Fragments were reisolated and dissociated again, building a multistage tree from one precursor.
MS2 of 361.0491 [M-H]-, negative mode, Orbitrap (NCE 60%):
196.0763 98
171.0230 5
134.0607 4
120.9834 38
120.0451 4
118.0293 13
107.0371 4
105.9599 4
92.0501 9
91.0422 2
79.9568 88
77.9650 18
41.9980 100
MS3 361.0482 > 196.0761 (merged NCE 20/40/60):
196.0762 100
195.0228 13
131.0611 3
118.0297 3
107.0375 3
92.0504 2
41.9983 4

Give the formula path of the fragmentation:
C16H13N2O6S- -(C3H3NO5S)-> C13H10NO-
Empirical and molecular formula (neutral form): C16H14N2O6S. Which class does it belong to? Benzenoids > Benzene and substituted derivatives > Anilides. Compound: Phthalylsulfacetamide. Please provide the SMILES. CC(=O)NS(=O)(=O)c1ccc(NC(=O)c2ccccc2C(=O)O)cc1.
